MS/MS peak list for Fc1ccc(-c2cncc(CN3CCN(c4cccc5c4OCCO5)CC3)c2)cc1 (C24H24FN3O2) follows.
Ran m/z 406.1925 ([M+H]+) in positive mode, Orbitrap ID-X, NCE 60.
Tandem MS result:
<mz_array>178.086 188.087 186.072 164.071 185.064</mz_array>
<intensity_array>1.00 0.10 0.06 0.05 0.02</intensity_array>
